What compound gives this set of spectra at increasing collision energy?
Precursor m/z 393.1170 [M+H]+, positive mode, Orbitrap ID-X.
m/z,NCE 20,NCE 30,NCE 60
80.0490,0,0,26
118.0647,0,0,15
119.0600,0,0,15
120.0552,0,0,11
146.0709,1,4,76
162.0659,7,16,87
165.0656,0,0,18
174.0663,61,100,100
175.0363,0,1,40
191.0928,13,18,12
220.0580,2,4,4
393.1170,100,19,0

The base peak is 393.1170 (C18H16F3N4O3+) when the collision energy is low and 174.0663 (C9H8N3O+) when it is high.
{"fragments": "191.0928 C9H11N4O+; 175.0363 C8H6F3O+; 174.0663 C9H8N3O+; 162.0659 C8H8N3O+; 146.0709 C8H8N3+; 120.0552 C6H6N3+; 118.0647 C8H8N+; 80.0490 C5H6N+", "formula": "C18H15F3N4O3", "smiles": "O=C(Cc1ccc(OC(F)(F)F)cc1)N1CCc2nc3cc[nH]n3c(=O)c2C1"}
